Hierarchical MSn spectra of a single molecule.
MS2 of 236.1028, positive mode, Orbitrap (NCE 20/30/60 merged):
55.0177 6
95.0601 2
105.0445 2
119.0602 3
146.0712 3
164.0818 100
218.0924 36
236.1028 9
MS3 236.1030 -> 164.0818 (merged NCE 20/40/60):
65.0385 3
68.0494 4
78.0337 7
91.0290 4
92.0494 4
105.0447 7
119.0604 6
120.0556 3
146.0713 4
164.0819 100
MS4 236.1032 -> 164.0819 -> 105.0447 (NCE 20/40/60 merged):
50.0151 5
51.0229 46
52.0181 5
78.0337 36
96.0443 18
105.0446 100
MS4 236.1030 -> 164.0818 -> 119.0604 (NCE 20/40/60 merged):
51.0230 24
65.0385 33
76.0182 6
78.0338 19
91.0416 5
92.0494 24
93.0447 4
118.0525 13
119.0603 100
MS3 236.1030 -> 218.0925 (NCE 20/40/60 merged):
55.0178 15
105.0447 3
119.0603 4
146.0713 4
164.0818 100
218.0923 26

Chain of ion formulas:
C11H14N3O3+ -(C3H4O2)-> C8H10N3O+ -(C2H5NO)-> C6H5N2+
C11H14N3O3+ -(C3H4O2)-> C8H10N3O+ -(CH3NO)-> C7H7N2+
C11H14N3O3+ -(H2O)-> C11H12N3O2+
{"adduct": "[M+H]+", "formula": "C11H13N3O3", "smiles": "Cc1cc(=O)n(CCC(=O)O)c2nn(C)cc12"}
